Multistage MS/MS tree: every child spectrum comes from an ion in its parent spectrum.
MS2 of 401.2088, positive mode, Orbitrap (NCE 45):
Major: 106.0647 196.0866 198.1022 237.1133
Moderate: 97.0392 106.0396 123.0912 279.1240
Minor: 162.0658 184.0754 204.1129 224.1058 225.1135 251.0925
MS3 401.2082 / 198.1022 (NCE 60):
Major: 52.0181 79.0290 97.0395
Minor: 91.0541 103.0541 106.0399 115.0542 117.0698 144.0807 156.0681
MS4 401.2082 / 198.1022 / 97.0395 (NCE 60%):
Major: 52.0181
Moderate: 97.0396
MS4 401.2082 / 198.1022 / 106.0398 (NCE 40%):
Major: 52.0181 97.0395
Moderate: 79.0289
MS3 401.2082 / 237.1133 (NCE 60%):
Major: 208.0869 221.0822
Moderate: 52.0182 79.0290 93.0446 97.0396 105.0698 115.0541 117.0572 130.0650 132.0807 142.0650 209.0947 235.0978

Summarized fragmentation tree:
C23H25N6O+, minus C9H12N2O gives C14H13N4+
1. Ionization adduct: [M+H]+
2. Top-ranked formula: C23H24N6O
3. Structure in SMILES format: C(=O)(CCNc1c(-c2ccc(C)cc2)nc2cnccn12)NC(C)c1ccccn1
